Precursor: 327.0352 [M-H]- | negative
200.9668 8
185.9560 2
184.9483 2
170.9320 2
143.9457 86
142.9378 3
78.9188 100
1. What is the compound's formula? C13H17BrN2O3
2. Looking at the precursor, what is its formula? C13H16BrN2O3-
3. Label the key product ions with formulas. 200.9668 C6H6BrN2O-, 143.9457 C4H3BrN-, 142.9378 C4H2BrN-, 78.9188 Br-
4. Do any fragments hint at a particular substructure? 78.9188 = bromide
5. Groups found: carboxylic acid; amide; aryl bromide
6. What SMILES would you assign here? CC(C)n1cc(Br)cc1C(=O)N(CC(=O)O)C1CC1
7. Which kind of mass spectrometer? Bruker timsTOF Pro 2
8. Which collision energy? 60 eV
9. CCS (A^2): 168.6
